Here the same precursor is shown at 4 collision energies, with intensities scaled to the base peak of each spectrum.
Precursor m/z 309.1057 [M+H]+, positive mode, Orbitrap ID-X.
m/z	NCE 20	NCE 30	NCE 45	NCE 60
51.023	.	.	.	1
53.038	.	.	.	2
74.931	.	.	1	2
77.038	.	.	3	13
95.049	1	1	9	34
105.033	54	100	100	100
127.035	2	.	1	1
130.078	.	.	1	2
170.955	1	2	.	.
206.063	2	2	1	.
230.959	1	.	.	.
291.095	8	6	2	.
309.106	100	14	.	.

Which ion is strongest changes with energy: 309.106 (C18H17N2OS+) at the low end, 105.033 (C7H5O+) at the high end.
FRAGMENTS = 105.033 C7H5O+, 77.038 C6H5+
FORMULA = C18H16N2OS
NAME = INH1
SMILES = c1ccccc1C(=O)Nc1nc(-c2ccc(C)cc2C)cs1
